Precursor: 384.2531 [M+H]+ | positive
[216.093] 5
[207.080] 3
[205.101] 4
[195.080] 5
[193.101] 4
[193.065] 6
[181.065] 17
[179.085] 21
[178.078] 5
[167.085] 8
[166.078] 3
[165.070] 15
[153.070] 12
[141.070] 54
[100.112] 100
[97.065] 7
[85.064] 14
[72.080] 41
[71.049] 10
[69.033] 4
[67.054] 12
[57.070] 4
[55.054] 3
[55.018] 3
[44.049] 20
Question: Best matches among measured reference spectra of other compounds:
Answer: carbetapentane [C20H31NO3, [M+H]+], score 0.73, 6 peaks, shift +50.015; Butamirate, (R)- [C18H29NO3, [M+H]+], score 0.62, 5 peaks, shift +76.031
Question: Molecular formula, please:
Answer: C24H33NO3
Question: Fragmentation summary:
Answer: 179.085 C14H11+; 141.070 C11H9+; 100.112 C6H14N+; 72.080 C4H10N+; 44.049 C2H6N+
Question: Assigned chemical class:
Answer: Naphthalenes
Question: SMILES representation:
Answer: CCN(CC)CCOC(=O)C(Cc1cccc2ccccc12)CC1CCCO1
Question: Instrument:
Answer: Orbitrap ID-X
Question: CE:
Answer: NCE 60%
